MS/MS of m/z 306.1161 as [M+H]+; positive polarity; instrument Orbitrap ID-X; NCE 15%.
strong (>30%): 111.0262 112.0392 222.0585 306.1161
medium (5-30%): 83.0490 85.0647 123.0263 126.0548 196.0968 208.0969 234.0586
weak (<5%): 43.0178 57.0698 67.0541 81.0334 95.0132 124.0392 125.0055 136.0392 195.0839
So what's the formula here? C16H19NO3S
Fragment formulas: 222.0585 C11H12NO2S+; 196.0968 C10H14NO3+; 126.0548 C6H8NO2+; 112.0392 C5H6NO2+; 111.0262 C6H7S+
Which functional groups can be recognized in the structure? amide, furan, thiophene
Structural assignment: O=C(c1ccco1)N(CCc1cccs1)C1CCOCC1
